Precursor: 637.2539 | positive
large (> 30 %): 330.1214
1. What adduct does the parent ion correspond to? [2M+Na]+
2. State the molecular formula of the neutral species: C18H17N3O2
3. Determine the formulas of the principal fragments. 330.1214 C18H17N3NaO2+
4. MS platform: Bruker timsTOF Pro 2
5. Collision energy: 20 eV
6. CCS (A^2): 255.2
